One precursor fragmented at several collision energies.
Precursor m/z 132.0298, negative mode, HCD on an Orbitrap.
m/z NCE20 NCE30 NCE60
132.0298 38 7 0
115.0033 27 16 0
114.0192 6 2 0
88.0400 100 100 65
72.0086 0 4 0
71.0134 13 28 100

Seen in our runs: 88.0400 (C3H6NO2-) tops the low-energy scan, 71.0134 (C3H3O2-) tops the high-energy scan.
Q: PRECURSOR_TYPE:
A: [M-H]-
Q: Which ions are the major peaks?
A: 115.0033 C4H3O4-, 88.0400 C3H6NO2-, 71.0134 C3H3O2-
Q: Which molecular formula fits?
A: C4H7NO4
Q: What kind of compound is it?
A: Amino acids, peptides, and analogues
Q: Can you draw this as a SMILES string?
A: NC(CC(=O)O)C(=O)O
